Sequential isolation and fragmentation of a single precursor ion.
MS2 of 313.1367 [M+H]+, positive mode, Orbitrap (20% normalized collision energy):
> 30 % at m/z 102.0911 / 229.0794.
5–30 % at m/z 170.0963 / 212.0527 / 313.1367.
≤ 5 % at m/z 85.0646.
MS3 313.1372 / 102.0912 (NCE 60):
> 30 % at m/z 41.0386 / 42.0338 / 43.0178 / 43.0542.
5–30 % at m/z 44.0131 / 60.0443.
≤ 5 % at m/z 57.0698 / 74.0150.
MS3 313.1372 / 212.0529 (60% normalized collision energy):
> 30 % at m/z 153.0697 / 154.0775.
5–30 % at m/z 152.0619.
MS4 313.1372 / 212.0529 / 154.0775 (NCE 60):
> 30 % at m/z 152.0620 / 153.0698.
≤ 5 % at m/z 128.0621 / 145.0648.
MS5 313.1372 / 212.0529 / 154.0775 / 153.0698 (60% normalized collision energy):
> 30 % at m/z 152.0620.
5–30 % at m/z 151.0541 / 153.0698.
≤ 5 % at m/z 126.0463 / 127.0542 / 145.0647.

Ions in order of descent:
C18H21N2OS+, minus C13H9NS gives C5H12NO+
C18H21N2OS+, minus C5H11NO gives C13H10NS+, minus CNS gives C12H10+, minus H gives C12H9+
Formula: C18H20N2OS
Smiles: CC(C)CC(=O)NC(=S)Nc1ccc2c3c(cccc13)CC2
Name: N-(1,2-dihydroacenaphthylen-5-ylcarbamothioyl)-3-methylbutanamide
